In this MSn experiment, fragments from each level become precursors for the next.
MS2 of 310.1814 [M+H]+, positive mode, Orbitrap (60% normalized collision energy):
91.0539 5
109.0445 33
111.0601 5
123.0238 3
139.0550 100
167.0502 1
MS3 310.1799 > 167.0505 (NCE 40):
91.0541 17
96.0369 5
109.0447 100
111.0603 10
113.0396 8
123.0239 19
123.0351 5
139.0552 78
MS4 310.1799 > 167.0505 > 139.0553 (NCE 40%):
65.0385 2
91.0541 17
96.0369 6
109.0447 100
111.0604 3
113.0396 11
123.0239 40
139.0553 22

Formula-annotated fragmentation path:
C17H25FNO3+ -(C8H17NO)-> C9H8FO2+ -(CO)-> C8H8FO+
{"formula": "C17H24FNO3", "smiles": "COC(=O)C(c1ccc(F)cc1)N(C)CCC1CCOCC1"}
